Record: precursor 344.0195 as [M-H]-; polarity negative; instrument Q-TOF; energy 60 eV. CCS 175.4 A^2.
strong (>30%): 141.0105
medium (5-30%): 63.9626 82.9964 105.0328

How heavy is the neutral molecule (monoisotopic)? 345.0260. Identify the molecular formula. C14H16ClNO3S2. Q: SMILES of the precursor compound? CCOc1cc(C)c(Cl)cc1S(=O)(=O)NCc1cccs1.
